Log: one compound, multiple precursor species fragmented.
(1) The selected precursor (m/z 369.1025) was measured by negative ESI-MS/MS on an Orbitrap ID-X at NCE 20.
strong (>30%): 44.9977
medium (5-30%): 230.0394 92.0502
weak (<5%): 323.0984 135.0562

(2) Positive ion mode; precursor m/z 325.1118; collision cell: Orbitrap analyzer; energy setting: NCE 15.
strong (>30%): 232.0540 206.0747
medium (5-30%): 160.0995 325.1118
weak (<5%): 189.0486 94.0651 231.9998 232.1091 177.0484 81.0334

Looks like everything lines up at 324.1043 from 369.1025 as [M+HCOO]-; 324.1045 from 325.1118 as [M+H]+ neutral.
Determine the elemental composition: C17H16N4OS. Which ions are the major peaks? from the [M+HCOO]- precursor, 230.0394 C11H8N3OS-; 92.0502 C6H6N-. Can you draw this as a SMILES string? O=C(NCCc1csc(-c2ccccn2)n1)Nc1ccccc1.
